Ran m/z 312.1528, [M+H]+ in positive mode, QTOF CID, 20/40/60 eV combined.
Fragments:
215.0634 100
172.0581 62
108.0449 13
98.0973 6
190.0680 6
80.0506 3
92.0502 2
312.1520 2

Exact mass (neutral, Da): 311.1445. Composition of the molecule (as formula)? C15H19F2N3O2. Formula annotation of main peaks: 215.0634 C9H9F2N2O2+; 172.0581 C8H8F2NO+; 108.0449 C6H6NO+; 98.0973 C6H12N+. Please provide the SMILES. C=C1CCN(C(=O)NCc2cc(OCC(F)F)ccn2)CC1. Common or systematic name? N-{[4-(2,2-difluoroethoxy)pyridin-2-yl]methyl}-4-methylidenepiperidine-1-carboxamide.
